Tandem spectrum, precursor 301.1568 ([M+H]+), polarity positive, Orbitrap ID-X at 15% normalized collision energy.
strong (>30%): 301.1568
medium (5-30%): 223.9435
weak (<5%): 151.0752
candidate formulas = C16H25ClO3 (+1.0 ppm), C15H17FN6 (-1.2 ppm), C9H25ClN6OS (-1.3 ppm), C14H21FN2O4 (+3.3 ppm), C12H26F2N2S2 (-3.4 ppm); 18 CHNOPSFCl formulas within 5 ppm
formula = C15H17FN6
